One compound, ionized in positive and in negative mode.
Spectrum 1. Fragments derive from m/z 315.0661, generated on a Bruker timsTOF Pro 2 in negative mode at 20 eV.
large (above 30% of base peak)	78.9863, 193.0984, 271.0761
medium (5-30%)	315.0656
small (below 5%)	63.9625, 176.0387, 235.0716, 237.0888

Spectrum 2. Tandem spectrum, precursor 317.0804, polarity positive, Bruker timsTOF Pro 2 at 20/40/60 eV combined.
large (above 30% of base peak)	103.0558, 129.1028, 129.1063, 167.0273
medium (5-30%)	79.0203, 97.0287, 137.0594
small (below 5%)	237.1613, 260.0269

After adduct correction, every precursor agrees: 316.0734 from 315.0661 as [M-H]-, 316.0731 from 317.0804 as [M+H]+.
Formula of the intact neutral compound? C12H16N2O6S. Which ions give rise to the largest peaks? from the [M-H]- precursor, 271.0761 C11H15N2O4S-, 193.0984 C10H13N2O2-, 78.9863 CH3O2S-, 63.9625 O2S-. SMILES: CS(=O)(=O)N1CCCC1C(=O)NCc1ccc(C(=O)O)o1.
